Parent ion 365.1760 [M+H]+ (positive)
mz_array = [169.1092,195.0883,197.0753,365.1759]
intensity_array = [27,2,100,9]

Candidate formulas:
C18H27F3O2S (+0.9 ppm), C16H24N6O2S (+1.6 ppm), C20H28O4S (-5.8 ppm), C18H24F4O3 (+7.0 ppm), C14H23F3N6S (+8.3 ppm); 71 CHNOPSFCl formulas within 10 ppm
Which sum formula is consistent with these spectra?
C16H24N6O2S
Which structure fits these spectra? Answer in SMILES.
Cc1nc(CC(C)C)c(NC(=O)N2CCC(n3cn[nH]c3=O)CC2)s1
MS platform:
Bruker timsTOF Pro 2
Collision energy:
20 eV
CCS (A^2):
187.2
